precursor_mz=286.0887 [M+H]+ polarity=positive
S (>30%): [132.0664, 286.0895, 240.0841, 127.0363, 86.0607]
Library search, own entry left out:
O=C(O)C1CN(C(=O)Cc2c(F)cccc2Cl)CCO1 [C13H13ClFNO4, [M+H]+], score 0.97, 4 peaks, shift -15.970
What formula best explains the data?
C13H13F2NO4
Fragmentation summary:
240.0841 C12H12F2NO2+; 132.0664 C5H10NO3+; 127.0363 C7H5F2+; 86.0607 C4H8NO+
Substructures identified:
carboxylic acid; amide; benzene ring; morpholine; aryl fluoride
Best-matching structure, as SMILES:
O=C(O)C1CN(C(=O)Cc2c(F)cccc2F)CCO1
Instrument:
Bruker timsTOF Pro 2
Which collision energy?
20 eV
Collision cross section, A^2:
154.8
